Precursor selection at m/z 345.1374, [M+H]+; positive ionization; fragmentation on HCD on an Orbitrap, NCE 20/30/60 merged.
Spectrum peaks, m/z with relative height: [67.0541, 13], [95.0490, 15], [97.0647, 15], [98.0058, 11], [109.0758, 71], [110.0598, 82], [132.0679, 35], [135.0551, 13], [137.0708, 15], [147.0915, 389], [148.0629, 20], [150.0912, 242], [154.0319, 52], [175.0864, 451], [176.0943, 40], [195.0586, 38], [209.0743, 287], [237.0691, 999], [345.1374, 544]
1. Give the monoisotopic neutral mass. 344.1307
2. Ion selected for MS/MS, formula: C17H21N4O2S+
3. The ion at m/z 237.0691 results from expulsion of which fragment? C6H8N2
4. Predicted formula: C17H20N4O2S
5. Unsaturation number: 10
6. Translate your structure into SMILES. Cc1cccnc1NC(=O)CC1CSc2nc(C(C)C)cc(=O)n21
